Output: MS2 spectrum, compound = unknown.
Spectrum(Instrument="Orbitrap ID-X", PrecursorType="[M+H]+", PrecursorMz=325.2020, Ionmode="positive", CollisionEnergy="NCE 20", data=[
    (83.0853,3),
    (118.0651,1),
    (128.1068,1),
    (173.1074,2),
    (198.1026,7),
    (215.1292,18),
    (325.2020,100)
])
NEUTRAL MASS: 324.1950
PRECURSOR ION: C19H25N4O+
FRAGMENTS: 215.1292 C12H15N4+, 198.1026 C12H12N3+, 83.0853 C6H11+
FORMULA: C19H24N4O
RDBE: 10
GROUPS: amide; benzene ring; pyrazole
SMILES: Cc1nn(-c2ccccc2)c(C)c1C=NNC(=O)C1CCCCC1
